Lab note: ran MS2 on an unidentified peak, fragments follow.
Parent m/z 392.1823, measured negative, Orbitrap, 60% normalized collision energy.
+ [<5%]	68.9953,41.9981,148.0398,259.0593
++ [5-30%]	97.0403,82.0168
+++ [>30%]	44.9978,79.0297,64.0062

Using [M+HCOO]-, the arithmetic 392.1823 - 44.9982 gives 347.1841 Da for M.
Candidates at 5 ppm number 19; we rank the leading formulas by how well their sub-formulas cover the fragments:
C18H25N3O4 -1.2 ppm, 99%
C11H22FN9O3 +3.3 ppm, 99%
C13H26ClN7O2 +1.3 ppm, 98%
Candidate C18H25N3O4 preferred (-1.2 ppm, RDBE 8); candidates such as C11H22FN9O3 achieve the same coverage only with more heteroatom kinds.
Diagnostic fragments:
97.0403 C4H5N2O-, loss of C15H21NO5
82.0168 C3H2N2O-, loss of C16H24NO5
79.0297 C4H3N2-, loss of C15H23NO6
64.0062 C3N2-, loss of C16H26NO6
Product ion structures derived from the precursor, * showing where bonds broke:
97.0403 *c1cc(=O)[nH]n1C
82.0168 *c1cc(=O)[nH]n1*
Correct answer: CCCCOc1ccc(C(C)NC(=O)c2cc(=O)[nH]n2C)cc1OC with formula C18H25N3O4
